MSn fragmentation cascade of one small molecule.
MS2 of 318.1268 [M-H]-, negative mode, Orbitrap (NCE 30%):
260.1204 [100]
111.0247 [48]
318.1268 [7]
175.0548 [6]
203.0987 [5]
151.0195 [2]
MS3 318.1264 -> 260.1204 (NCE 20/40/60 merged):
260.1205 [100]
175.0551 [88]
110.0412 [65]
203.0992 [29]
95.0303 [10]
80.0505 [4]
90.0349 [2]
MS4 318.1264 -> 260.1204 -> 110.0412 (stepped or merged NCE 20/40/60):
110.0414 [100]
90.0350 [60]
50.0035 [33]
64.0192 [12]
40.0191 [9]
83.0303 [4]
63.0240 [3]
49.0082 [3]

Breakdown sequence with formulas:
C16H17FN3O3- -(C2H2O2)-> C14H15FN3O-
Q: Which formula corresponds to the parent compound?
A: C16H18FN3O3
Q: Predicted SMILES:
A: O=C(COc1ccc(F)cc1)Nc1cnn(C2CCOCC2)c1
